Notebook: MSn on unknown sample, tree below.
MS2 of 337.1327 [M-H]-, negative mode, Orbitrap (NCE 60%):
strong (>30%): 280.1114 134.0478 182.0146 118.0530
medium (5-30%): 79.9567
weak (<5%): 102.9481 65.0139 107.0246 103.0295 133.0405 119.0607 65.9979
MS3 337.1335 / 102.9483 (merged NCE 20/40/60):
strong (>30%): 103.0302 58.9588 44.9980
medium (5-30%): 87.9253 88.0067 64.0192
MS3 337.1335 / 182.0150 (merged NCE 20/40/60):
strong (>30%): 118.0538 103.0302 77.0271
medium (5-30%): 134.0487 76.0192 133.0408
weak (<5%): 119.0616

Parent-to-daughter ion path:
C15H21N4O3S-, minus C8H15N2O gives C7H6N2O2S-
Formula: C15H22N4O3S
Smiles: Cc1nnc(-c2c(C)[nH]c(C)c2S(=O)(=O)N2CCCC(C)C2)o1
Name: 1-{[2,5-dimethyl-4-(5-methyl-1,3,4-oxadiazol-2-yl)-1H-pyrrol-3-yl]sulfonyl}-3-methylpiperidine
